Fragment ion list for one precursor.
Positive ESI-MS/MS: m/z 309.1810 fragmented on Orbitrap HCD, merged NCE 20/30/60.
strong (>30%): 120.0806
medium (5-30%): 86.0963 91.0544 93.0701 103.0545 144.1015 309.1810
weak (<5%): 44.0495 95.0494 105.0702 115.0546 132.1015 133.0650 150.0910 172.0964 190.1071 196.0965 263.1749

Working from [M+H]+: M = 309.1810 - 1.0073 = 308.1737 Da.
Candidate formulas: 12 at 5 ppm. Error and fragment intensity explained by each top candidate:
C16H24N2O4 +0.4 ppm, 100%
C17H20N6 -4.0 ppm, 86%
C17H25FN2S +4.8 ppm, 86%
For C16H24N2O4, m/z 144.1015 corresponds to C7H14NO2+; C17H20N6 offers no such fragment.
Taking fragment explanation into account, C16H24N2O4 ranks highest (+0.4 ppm; RDBE 6).
Annotated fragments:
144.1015 C7H14NO2+, loss of C9H11NO2
120.0806 C8H10N+, loss of C8H15NO4
103.0545 C8H7+, loss of C8H18N2O4
91.0544 C7H7+, loss of C9H18N2O4; benzyl/tropylium
86.0963 C5H12N+, loss of C11H13NO4; leucine/isoleucine immonium
Matched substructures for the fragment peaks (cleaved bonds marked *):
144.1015 *C(CC(C)C)NC(=O)C(*)O
120.0806 *C(N)Cc1ccccc1
103.0545 *C(*)Cc1ccccc1
91.0544 *Cc1ccccc1
Based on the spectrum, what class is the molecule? Organic acids and derivatives > Peptidomimetics > Hybrid peptides
What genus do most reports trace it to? Streptomyces
Our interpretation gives Bestatin (C16H24N2O4): CC(C)CC(NC(=O)C(O)C(N)Cc1ccccc1)C(=O)O
